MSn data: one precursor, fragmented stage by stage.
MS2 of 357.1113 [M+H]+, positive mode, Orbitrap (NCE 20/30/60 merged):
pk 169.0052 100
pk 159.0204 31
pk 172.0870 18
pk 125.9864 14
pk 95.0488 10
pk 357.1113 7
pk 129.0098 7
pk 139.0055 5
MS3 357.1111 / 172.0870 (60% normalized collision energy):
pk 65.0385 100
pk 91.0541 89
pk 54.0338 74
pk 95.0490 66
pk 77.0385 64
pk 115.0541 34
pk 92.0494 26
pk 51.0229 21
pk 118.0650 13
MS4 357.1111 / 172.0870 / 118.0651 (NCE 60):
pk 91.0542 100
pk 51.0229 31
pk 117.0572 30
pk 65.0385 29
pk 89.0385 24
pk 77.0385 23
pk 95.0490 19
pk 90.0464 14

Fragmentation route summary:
C18H18ClN4O2+, minus C8H8ClNO2 gives C10H10N3+, minus C2H2N2 gives C8H8N+
Question: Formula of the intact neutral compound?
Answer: C18H17ClN4O2
Question: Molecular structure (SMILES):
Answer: COc1cc(Cl)cc(C(=O)NCCc2cnn(-c3ccccc3)n2)c1
